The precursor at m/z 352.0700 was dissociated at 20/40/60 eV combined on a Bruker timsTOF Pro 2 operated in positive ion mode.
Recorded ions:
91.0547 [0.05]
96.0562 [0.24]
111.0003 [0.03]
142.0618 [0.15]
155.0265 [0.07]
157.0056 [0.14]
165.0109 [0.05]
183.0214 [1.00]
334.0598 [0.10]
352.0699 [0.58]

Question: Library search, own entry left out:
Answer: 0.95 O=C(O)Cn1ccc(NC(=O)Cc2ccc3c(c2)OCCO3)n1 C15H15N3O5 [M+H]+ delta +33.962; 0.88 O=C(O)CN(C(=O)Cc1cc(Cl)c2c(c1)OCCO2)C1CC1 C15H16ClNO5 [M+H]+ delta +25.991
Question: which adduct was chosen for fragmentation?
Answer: [M+H]+
Question: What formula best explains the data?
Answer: C15H14ClN3O5
Question: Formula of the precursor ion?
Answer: C15H15ClN3O5+
Question: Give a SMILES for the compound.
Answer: c12cc(CC(=O)Nc3ccn(CC(=O)O)n3)cc(Cl)c1OCCO2
